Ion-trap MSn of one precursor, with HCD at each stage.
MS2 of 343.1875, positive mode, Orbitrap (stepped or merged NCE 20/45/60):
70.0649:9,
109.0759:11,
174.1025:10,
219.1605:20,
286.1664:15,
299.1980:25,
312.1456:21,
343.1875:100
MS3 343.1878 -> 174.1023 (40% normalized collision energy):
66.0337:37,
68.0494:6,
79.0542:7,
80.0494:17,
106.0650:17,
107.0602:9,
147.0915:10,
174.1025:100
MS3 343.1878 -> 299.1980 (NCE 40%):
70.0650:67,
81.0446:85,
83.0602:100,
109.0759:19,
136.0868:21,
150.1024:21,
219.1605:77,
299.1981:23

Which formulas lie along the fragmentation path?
C17H23N6O2+ -(C7H11N3O2)-> C10H12N3+
C17H23N6O2+ -(CO2)-> C16H23N6+
Adduct	[M+H]+
Formula	C17H22N6O2
Smiles	Cc1ncnc(N2CC3CN(c4cc(=O)n(C)c(=O)[nH]4)CC3C2)c1C
